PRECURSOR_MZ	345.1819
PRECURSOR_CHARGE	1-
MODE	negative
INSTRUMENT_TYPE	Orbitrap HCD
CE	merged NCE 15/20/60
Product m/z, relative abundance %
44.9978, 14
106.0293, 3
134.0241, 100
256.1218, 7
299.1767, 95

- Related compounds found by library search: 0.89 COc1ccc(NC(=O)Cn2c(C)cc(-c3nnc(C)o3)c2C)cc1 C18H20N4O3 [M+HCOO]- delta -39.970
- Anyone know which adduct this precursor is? [M+HCOO]-
- Formula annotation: C18H24N2O2
- What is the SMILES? CC(C)Oc1ccc(NC(=O)C(C(C)C)n2cccc2)cc1
- Compound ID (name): N-(4-isopropoxyphenyl)-3-methyl-2-(1H-pyrrol-1-yl)butanamide
